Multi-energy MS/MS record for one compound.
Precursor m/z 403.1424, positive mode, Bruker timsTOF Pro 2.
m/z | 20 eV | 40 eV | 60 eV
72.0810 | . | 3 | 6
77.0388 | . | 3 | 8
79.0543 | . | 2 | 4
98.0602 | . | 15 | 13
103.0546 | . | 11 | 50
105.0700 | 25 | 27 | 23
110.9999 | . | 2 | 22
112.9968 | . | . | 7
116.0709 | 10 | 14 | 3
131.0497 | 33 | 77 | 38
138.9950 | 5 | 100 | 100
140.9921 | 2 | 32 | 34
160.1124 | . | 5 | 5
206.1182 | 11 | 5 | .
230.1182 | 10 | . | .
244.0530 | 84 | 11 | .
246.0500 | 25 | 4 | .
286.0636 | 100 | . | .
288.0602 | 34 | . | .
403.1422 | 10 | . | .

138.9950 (C7H4ClO+) becomes the base peak at high energy, while 286.0636 (C16H13ClNO2+) holds that role at low energy.
{"adduct": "[M+H]+", "fragments": "286.0636 C16H13ClNO2+; 244.0530 C14H11ClNO+; 206.1182 C12H16NO2+; 138.9950 C7H4ClO+; 131.0497 C9H7O+; 116.0709 C5H10NO2+; 110.9999 C6H4Cl+; 105.0700 C8H9+", "formula": "C21H23ClN2O4", "smiles": "CC(C)C(NC(=O)CC(NC(=O)c1ccccc1Cl)c1ccccc1)C(=O)O"}
